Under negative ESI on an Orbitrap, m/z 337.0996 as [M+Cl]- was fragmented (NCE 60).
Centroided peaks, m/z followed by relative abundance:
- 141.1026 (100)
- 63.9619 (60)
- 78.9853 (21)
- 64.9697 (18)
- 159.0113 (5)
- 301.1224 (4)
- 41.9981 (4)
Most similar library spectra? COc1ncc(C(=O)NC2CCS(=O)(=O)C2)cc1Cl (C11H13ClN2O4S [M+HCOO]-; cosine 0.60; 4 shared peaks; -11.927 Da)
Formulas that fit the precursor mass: C13H22N2O4S (+0.6 ppm), C11H24F2N2OS2 (+1.3 ppm), C12H20FN4O2P (-2.0 ppm), C16H21F3S (-4.7 ppm); 19 CHNOPSFCl formulas within 5 ppm
Formula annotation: C13H22N2O4S
What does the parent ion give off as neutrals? ClH (hydrogen chloride) to 301.1224
Name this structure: N'-[2-(1,1-dioxidotetrahydro-3-thienyl)acetyl]cyclohexanecarbohydrazide
Candidate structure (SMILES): O=C(CC1CCS(=O)(=O)C1)NNC(=O)C1CCCCC1
